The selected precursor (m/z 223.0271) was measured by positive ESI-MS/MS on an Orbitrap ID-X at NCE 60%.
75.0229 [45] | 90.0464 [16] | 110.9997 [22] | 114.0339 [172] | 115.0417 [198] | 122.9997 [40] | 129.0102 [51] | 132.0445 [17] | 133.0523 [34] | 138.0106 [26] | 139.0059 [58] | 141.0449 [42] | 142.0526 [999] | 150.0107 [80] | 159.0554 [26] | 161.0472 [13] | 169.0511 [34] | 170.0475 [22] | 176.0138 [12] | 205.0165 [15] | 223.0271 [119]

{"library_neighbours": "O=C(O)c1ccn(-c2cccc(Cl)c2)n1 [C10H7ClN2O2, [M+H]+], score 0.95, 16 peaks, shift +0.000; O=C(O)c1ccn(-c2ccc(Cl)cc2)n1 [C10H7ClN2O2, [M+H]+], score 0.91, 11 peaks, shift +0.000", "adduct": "[M+H]+", "neutral_mass": "222.0196", "candidate_formulas": "C7H10O6S (+0.1 ppm), C10H7ClN2O2 (+1.0 ppm), C5H4F2N4O4 (-1.1 ppm), C5H8Cl2N6 (+4.8 ppm); 10 CHNOPSFCl formulas within 5 ppm", "formula": "C10H7ClN2O2", "precursor_ion": "C10H8ClN2O2+", "fragments": "142.0526 C9H6N2+; 141.0449 C9H5N2+; 75.0229 C6H3+", "groups": "carboxylic acid, benzene ring, pyrazole, aryl chloride", "smiles": "O=C(O)c1ccn(-c2ccccc2Cl)n1", "name": "1-(2-chlorophenyl)-1H-pyrazole-3-carboxylic acid"}
